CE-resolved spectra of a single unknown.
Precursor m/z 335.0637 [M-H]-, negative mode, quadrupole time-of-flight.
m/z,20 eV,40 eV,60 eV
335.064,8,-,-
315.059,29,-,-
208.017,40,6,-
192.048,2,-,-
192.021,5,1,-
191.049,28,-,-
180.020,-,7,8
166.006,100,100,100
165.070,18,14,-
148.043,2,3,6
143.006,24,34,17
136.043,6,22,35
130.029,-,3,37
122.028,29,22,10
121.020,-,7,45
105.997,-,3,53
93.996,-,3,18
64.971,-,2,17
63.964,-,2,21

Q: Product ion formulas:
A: 315.059 C13H16ClN2O3S-; 191.049 C6H11N2O3S-; 166.006 C8H5ClNO-; 165.070 C5H13N2O2S-; 143.006 C7H5ClF-; 136.043 C4H10NO2S-; 130.029 C8H4NO-; 122.028 C3H8NO2S-
Q: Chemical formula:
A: C13H18ClFN2O3S
Q: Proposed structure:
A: c1ccc(F)c(CC(=O)NCCS(=O)(=O)NC(C)C)c1Cl
